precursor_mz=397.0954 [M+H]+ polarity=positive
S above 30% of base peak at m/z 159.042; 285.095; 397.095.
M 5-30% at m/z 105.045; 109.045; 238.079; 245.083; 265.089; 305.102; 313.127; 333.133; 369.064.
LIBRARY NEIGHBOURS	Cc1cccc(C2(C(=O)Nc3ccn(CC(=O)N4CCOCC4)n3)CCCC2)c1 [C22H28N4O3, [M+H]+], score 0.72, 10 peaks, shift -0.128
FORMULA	C17H15F3N4O2S
GROUPS	sulfone; benzene ring; pyridine; trifluoromethyl
SMILES	CCn1c(-c2ccccn2)nnc1S(=O)(=O)Cc1cccc(C(F)(F)F)c1
INSTRUMENT	Bruker timsTOF Pro 2
COLLISION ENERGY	20/40/60 eV combined
